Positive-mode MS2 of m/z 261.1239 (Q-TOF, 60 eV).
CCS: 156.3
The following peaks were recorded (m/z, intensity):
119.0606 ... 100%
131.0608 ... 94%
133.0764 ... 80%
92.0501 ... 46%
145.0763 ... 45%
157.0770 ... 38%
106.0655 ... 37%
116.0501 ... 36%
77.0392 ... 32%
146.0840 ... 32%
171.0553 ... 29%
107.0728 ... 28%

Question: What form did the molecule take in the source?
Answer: [M+H]+
Question: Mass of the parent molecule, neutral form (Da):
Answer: 260.1161
Question: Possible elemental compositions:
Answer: C6H18ClFN6O2 (+0.9 ppm), C14H16N2O3 (+2.0 ppm), C13H21ClO3 (-5.0 ppm), C12H13FN6 (-7.5 ppm); 18 CHNOPSFCl formulas within 10 ppm
Question: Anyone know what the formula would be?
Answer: C14H16N2O3
Question: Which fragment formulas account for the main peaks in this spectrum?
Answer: 133.0764 C8H9N2+, 131.0608 C8H7N2+, 119.0606 C7H7N2+
Question: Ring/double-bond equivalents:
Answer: 8
Question: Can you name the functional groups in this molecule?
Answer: amide, lactam, benzene ring
Question: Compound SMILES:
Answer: CN1C(=O)CN(C(=O)C2CCOC2)c2ccccc21
